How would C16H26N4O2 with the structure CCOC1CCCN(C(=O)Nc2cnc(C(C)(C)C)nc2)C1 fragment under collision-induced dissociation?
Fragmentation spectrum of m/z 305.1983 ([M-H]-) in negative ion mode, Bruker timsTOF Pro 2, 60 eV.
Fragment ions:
#MZ height assignment
82.0654 56 C5H8N-
132.0566 44 C7H6N3-
133.0292 21
134.0726 282 C7H8N3-
135.0800 520
146.0356 72 C7H4N3O-
150.1038 871 C8H12N3-
160.0520 1000 C8H6N3O-
162.0671 200 C8H8N3O-
163.0765 46
176.0827 82 C9H10N3O-
178.0995 41 C9H12N3O-
Ion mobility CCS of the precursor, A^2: 186.3
